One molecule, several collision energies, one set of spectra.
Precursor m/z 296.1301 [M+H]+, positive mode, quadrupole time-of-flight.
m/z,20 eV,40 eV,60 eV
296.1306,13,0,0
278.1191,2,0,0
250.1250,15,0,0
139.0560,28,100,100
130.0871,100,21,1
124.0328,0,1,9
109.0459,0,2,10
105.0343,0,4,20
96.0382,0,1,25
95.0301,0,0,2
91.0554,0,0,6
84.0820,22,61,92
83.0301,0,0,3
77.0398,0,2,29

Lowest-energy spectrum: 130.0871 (C6H12NO2+) on top. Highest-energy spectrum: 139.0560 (C8H8FO+) on top.
- Annotated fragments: 250.1250 C14H17FNO2+, 139.0560 C8H8FO+, 130.0871 C6H12NO2+, 109.0459 C7H6F+, 96.0382 C6H5F+, 84.0820 C5H10N+
- Elemental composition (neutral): C15H18FNO4
- What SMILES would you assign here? COc1ccc(CC(=O)N2CCCCC2C(=O)O)cc1F
